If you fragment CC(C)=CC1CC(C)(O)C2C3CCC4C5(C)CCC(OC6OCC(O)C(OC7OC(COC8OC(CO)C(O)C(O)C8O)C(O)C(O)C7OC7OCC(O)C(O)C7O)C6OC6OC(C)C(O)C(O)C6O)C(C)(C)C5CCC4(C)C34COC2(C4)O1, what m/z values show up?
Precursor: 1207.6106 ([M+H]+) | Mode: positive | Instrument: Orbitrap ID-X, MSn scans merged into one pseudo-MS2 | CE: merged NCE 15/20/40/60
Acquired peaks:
strong (>30%): 279.108 85.028 [C4H5O2+] 455.353 [C30H47O3+] 295.103 129.055 [C6H9O3+] 97.028 [C5H5O2+] 115.039 [C5H7O3+] 109.101 [C8H13+]
